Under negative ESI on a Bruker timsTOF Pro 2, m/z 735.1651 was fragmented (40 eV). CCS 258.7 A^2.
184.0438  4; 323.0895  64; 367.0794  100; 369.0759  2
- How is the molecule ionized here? [2M-H]-
- Give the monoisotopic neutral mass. 368.0864
- Elemental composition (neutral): C16H20N2O4S2
- Equivalents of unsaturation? 8
- Suggested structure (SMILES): n1c(C)sc(CCNS(=O)(=O)c2cc(C(=O)O)c(C)cc2C)c1C
